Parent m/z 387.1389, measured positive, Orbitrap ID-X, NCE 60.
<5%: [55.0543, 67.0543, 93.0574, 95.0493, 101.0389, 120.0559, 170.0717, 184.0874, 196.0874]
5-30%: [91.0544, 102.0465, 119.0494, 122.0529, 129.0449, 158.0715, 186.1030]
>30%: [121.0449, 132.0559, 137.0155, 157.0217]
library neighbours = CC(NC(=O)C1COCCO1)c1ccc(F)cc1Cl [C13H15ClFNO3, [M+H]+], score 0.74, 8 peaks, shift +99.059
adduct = [M+H]+
formula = C20H20ClFN4O
fragments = 157.0217 C8H7ClF+, 137.0155 C8H6Cl+, 132.0559 C7H6N3+
groups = amide; nitrile; benzene ring; pyridine; piperidine; aryl fluoride; aryl chloride
smiles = CC(NC(=O)C1CCN(c2ccc(C#N)cn2)CC1)c1ccc(Cl)c(F)c1
